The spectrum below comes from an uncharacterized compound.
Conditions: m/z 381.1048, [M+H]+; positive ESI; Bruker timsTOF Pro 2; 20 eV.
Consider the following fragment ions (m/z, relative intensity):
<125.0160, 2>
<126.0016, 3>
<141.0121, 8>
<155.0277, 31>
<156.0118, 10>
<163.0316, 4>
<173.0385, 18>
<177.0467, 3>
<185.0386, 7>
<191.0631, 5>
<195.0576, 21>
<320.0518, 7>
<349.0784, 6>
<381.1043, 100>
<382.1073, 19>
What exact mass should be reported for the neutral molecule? 380.0961
Elemental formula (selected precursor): C18H22ClN2O3S+
Propose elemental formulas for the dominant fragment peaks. 349.0784 C17H18ClN2O2S+, 320.0518 C16H15ClNO2S+, 195.0576 C11H12ClO+, 191.0631 C10H11N2S+, 163.0316 C10H8Cl+, 156.0118 C6H6NO2S+, 155.0277 C6H7N2OS+, 141.0121 C5H5N2OS+
m/z 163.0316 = C10H8Cl+
What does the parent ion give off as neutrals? CH4O (methanol) to 349.0784
Can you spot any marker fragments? 125.0160 = chlorobenzyl
Determine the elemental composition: C18H21ClN2O3S
Equivalents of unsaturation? 9
What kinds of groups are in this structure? amide; methoxy; benzene ring; thiazole; aryl chloride
Proposed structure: COCc1nc(C(=O)NCC2(c3cccc(Cl)c3)CCOCC2)cs1
